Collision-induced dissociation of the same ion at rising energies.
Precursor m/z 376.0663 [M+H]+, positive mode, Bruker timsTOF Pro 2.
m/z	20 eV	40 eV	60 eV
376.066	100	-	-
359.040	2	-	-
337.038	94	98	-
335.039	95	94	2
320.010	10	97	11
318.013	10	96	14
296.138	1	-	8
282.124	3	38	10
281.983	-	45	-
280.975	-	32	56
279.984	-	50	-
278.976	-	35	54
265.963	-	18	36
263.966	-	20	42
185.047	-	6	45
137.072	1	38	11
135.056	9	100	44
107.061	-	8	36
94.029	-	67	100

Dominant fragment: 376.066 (C17H19BrN3O2+) at low energy, 94.029 (C5H4NO+) at high energy.
{"fragments": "282.124 C16H16N3O2+, 137.072 C7H9N2O+, 135.056 C7H7N2O+, 107.061 C6H7N2+, 94.029 C5H4NO+", "formula": "C17H18BrN3O2", "smiles": "Brc1ccc2c(c1)OC(C)(C)CN2C(=O)c1cnc(C)nc1C"}
